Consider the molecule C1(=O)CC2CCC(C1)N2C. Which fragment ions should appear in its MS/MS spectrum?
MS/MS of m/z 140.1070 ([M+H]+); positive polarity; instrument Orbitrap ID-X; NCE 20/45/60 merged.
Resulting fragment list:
SMALL (≤ 5 %): 44.0494 [C2H6N+] 56.0494 [C3H6N+] 69.0697 [C5H9+] 83.0728 [C5H9N+]
MEDIUM (5–30 %): 42.0338 [C2H4N+] 57.0572 [C3H7N+] 67.0541 [C5H7+] 82.0650 [C5H8N+]
LARGE (> 30 %): 98.0963 [C6H12N+] 140.1070 [C8H14NO+]
